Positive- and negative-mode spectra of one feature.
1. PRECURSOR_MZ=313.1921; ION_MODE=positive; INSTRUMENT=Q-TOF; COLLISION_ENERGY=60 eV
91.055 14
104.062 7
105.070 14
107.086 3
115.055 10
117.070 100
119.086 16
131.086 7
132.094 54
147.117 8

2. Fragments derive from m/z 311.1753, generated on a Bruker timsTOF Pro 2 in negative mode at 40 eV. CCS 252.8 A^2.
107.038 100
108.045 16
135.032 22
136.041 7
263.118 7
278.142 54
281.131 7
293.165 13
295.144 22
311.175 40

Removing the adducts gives 312.1848 from 313.1921 as [M+H]+, 312.1826 from 311.1753 as [M-H]-.
{"formula": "C19H24N2O2", "fragments": "from the [M-H]- precursor, 295.144 C18H19N2O2-, 278.142 C18H18N2O-, 135.032 C7H5NO2-, 108.045 C6H6NO-, 107.038 C6H5NO-", "smiles": "N(C)(Cc1ccc(C(C)(C)C)cc1)C(=O)c1c[nH]c(C)cc1=O"}
